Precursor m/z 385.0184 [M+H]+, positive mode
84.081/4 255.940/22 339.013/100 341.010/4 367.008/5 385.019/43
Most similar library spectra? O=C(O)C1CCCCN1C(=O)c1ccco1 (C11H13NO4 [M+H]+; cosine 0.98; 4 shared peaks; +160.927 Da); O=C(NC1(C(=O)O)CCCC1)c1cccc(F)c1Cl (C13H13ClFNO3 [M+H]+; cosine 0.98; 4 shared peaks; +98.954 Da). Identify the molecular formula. C16H14Cl2N2O3S. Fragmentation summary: 367.008 C16H13Cl2N2O2S+; 339.013 C15H13Cl2N2OS+; 255.940 C10H4Cl2NOS+; 84.081 C5H10N+. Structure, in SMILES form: O=C(O)C1CCCCN1C(=O)c1csc(-c2ccc(Cl)c(Cl)c2)n1. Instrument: Bruker timsTOF Pro 2. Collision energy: 20 eV. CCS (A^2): 186.2.
